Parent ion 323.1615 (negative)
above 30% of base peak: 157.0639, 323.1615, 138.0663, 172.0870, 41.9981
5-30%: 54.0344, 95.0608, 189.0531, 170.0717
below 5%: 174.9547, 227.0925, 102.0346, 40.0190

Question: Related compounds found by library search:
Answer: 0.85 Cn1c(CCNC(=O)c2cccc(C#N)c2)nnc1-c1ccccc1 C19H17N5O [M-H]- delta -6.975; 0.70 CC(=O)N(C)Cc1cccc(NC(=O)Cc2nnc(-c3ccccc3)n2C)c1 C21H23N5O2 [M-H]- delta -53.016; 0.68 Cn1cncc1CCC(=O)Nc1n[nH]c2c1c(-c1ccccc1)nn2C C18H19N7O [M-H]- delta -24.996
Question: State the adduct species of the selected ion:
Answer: [M-H]-
Question: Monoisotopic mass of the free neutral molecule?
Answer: 324.1699
Question: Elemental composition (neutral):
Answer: C17H20N6O
Question: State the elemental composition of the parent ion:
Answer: C17H19N6O-
Question: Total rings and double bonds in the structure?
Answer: 11
Question: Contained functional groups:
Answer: amide; benzene ring; pyrazole
Question: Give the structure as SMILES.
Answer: Cc1cc(C(=O)NCCc2nnc(-c3ccccc3)n2C)n(C)n1
Question: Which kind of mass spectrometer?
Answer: Orbitrap ID-X, MSn scans merged into one pseudo-MS2
Question: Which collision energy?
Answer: stepped or merged NCE 20/30/40/60
